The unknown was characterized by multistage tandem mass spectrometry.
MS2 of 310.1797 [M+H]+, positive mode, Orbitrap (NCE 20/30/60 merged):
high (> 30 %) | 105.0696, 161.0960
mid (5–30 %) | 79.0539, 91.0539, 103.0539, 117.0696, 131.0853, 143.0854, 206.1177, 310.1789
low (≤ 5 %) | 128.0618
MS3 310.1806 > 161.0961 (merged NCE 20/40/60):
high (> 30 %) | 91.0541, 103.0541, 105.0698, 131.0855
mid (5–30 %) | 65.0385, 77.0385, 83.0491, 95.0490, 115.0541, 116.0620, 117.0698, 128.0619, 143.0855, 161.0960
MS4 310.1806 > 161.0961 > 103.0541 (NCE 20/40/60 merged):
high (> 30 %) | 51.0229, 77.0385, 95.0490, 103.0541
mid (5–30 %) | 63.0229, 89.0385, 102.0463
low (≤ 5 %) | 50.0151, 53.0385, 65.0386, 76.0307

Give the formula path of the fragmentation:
C20H24NO2+ -(C9H11NO)-> C11H13O+ -(C3H6O)-> C8H7+
Question: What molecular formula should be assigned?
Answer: C20H23NO2
Question: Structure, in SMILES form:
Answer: CC(NC(=O)C1(c2ccccc2)CCOCC1)c1ccccc1
Question: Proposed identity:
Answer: 4-phenyl-N-(1-phenylethyl)tetrahydro-2H-pyran-4-carboxamide
